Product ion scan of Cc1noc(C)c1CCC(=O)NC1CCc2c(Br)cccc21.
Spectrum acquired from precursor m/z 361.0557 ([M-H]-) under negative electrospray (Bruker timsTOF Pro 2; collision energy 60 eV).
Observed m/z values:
MAJOR (30-100%): m/z 78.9195
MODERATE (5-30%): m/z 83.0501, 106.0649, 108.0468
MINOR (0-5%): m/z 90.0372, 133.0415
